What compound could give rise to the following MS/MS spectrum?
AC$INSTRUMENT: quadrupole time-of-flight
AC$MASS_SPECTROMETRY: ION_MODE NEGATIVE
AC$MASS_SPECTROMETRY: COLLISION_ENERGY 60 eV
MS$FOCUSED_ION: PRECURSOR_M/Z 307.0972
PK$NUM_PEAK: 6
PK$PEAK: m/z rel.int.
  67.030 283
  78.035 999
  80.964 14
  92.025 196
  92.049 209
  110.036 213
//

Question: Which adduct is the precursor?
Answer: [M+Cl]-
Question: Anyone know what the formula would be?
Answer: C14H16N4O2
Question: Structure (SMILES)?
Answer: [nH]1ccc(C(=O)NC2CCCOC2c2ccncc2)n1
Question: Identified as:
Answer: N-[(2R,3S)-2-(pyridin-4-yl)oxan-3-yl]-1H-pyrazole-3-carboxamide
